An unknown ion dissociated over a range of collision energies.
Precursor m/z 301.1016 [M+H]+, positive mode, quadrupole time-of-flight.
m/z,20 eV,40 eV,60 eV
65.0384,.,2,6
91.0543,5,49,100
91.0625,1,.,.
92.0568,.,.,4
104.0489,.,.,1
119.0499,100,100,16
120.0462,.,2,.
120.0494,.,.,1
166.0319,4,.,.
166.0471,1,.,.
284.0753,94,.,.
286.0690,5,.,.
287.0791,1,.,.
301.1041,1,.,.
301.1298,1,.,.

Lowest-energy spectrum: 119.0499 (C8H7O+) on top. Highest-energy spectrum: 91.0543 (C7H7+) on top.
Question: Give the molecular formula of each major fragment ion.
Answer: 284.0753 C16H14NO2S+, 119.0499 C8H7O+, 91.0543 C7H7+
Question: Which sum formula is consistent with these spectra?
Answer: C16H16N2O2S
Question: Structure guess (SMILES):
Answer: Cc1ccccc1C(=O)Nc1sc2c(c1C(N)=O)CCC2
Question: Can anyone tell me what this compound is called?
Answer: 2-(2-methylbenzamido)-4H,5H,6H-cyclopenta[b]thiophene-3-carboxamide
